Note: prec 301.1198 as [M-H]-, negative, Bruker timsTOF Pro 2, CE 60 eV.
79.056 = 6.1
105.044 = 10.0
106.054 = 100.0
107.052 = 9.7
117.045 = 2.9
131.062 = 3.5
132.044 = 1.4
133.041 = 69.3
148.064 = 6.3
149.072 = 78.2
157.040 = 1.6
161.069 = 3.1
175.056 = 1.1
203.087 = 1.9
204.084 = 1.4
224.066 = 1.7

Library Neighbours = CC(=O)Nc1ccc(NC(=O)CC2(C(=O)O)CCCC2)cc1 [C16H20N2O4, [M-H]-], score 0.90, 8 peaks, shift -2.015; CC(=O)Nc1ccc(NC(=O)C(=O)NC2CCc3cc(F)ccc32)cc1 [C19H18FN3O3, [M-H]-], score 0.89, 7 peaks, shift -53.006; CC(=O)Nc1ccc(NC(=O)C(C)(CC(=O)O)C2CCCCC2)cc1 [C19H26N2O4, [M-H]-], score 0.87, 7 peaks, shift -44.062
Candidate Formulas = C16H18N2O4 (+1.4 ppm), C9H15FN8O3 (+6.5 ppm), C14H15FN6O (-6.8 ppm); 41 CHNOPSFCl formulas within 10 ppm
Formula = C16H18N2O4
Fragments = 149.072 C8H9N2O-; 133.041 C7H5N2O-; 106.054 C6H6N2-
Smiles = CC(=O)Nc1ccc(NC(=O)C2CC=CCC2C(=O)O)cc1
